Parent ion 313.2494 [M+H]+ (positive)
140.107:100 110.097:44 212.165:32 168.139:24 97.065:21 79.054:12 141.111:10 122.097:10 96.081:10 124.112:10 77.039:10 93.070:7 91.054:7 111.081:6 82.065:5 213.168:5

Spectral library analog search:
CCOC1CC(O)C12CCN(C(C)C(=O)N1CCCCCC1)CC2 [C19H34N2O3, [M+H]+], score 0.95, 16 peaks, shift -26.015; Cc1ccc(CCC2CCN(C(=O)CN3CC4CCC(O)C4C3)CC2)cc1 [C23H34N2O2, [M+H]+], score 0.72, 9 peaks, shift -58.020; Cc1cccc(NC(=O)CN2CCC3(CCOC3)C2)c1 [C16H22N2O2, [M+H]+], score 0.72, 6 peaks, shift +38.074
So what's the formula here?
C17H32N2O3
Compound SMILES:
CN(C(=O)C(C)N1CCC2(CC1)C(O)CC2OCC)C(C)C
Instrument:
Bruker timsTOF Pro 2
Which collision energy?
60 eV
Collision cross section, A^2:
178.8
